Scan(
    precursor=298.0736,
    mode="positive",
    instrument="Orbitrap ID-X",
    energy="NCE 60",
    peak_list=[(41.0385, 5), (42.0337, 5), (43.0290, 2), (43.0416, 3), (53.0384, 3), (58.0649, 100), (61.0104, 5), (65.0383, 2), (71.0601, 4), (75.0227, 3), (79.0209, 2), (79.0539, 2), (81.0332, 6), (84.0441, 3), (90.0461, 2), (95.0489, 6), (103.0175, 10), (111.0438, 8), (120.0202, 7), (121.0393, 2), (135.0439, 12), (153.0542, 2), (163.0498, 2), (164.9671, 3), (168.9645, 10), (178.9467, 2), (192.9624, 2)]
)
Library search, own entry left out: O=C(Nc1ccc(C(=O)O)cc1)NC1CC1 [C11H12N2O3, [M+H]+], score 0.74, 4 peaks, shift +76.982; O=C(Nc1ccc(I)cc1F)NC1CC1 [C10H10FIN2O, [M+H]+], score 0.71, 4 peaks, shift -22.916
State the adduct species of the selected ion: [M+H]+
Enter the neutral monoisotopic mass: 297.0671
Molecular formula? C13H15NO5S
Functional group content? ester, amide, sulfone, methoxy, benzene ring
Which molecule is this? methyl 4-[(cyclopropylcarbamoyl)methanesulfonyl]benzoate
Deduced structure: COC(=O)c1ccc(S(=O)(=O)CC(=O)NC2CC2)cc1
